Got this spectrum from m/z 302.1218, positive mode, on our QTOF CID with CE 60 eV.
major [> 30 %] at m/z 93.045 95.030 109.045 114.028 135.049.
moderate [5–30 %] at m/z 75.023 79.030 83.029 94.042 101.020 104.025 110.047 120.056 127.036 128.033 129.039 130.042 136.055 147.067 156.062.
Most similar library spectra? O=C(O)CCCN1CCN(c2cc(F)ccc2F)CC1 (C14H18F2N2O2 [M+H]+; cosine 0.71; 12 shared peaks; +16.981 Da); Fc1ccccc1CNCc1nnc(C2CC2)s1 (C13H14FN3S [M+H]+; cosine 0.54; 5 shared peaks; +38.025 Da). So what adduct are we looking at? [M+H]+. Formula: C15H13F2N5. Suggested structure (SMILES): N#Cc1nccnc1N1CCN(c2cc(F)ccc2F)CC1.
